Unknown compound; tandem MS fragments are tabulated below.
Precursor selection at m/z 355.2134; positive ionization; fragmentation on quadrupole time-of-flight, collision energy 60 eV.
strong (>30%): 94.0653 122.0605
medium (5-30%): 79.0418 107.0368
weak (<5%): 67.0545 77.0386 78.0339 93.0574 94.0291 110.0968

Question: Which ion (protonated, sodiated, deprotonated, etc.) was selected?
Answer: [M+H]+
Question: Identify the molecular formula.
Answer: C20H26N4O2
Question: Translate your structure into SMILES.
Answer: CCc1[nH]ccc1C(=O)N1CC2CCCC2(c2nc(CC3CC3)no2)C1
